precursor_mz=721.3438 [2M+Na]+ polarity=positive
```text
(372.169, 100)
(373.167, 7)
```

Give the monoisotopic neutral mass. 349.1790. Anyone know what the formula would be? C21H23N3O2. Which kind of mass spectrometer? Bruker timsTOF Pro 2. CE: 20 eV.
